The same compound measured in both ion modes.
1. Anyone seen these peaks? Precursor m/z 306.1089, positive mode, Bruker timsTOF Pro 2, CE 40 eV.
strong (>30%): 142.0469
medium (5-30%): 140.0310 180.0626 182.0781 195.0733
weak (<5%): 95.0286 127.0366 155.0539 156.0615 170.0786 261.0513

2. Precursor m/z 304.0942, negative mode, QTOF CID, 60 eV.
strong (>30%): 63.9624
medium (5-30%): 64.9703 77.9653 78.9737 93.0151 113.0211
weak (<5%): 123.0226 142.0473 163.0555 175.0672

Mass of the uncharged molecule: 305.1016 from 306.1089 as [M+H]+, 305.1015 from 304.0942 as [M-H]-.
1. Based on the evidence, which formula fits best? C12H17F2N3O2S
2. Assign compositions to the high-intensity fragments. from the [M-H]- precursor, 113.0211 C6H3F2-, 78.9737 HNO2S-, 77.9653 NO2S-, 64.9703 HO2S-, 63.9624 O2S-
3. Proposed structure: CN(C)S(=O)(=O)NC1CCN(c2ccc(F)cc2F)C1
